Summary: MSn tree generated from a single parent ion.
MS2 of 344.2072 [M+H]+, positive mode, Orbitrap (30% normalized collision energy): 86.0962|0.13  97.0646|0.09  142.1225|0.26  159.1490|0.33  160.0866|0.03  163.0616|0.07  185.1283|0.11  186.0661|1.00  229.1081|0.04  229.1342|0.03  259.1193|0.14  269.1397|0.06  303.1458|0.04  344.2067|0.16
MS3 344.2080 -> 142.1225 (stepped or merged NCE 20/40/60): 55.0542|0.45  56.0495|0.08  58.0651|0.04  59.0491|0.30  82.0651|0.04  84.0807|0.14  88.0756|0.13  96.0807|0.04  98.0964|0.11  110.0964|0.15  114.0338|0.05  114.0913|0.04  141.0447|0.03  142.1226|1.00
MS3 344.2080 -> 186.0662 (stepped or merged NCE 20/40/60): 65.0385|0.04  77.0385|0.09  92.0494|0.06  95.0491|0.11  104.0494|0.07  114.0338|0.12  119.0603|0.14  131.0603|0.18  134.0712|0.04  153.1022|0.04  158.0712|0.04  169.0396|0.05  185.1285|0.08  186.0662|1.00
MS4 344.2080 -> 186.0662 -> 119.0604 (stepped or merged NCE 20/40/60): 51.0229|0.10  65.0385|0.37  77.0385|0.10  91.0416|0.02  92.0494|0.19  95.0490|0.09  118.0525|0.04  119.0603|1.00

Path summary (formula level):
C18H26N5O2+ -(C10H10N4O)-> C8H16NO+
C18H26N5O2+ -(C8H18N2O)-> C10H8N3O+ -(C3HNO)-> C7H7N2+
1. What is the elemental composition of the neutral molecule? C18H25N5O2
2. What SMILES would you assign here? COCCN1CCC(NC(=O)c2cnn(-c3ccccc3)c2N)CC1
